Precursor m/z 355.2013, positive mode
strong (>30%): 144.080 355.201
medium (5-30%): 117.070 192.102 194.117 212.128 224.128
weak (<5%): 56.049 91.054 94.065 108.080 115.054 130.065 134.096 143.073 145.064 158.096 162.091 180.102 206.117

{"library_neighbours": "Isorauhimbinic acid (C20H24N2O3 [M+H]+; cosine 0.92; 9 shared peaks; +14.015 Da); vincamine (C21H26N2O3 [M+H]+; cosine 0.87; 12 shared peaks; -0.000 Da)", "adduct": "[M+H]+", "formula": "C21H26N2O3", "precursor_ion": "C21H27N2O3+", "fragments": "224.128 C12H18NO3+; 212.128 C11H18NO3+; 194.117 C11H16NO2+; 144.080 C10H10N+; 117.070 C9H9+", "np_class": "Alkaloids > Tryptophan alkaloids", "smiles": "COC(=O)C1C(O)CCC2CN3CCc4c([nH]c5ccccc45)C3CC21", "reported_from": "Catharanthus roseus, Rauvolfia serpentina, among others", "instrument": "Orbitrap ID-X", "collision_energy": "NCE 20/45/60 merged"}
